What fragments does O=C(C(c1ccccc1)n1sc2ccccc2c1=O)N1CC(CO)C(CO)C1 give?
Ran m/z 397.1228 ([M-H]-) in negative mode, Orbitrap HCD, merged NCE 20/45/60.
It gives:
```text
80.0500 ... 14.2
109.0113 ... 9.2
130.0867 ... 10.6
192.0817 ... 8.4
196.0348 ... 6.5
213.0370 ... 18.0
220.0804 ... 6.2
223.0456 ... 7.8
224.0532 ... 27.1
239.0403 ... 5.9
240.0484 ... 10.1
266.0843 ... 14.8
397.1228 ... 100.0
```
